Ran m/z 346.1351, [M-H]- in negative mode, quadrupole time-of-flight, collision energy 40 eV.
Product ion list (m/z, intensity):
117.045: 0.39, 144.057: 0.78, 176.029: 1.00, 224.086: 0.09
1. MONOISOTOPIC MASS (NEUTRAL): 347.1416
2. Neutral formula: C16H21N5O2S
3. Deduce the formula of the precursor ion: C16H20N5O2S-
4. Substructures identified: amide, imide, urea, thioether, benzene ring
5. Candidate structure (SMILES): CC(Sc1nncn1-c1ccccc1)C(=O)NC(=O)NC(C)(C)C
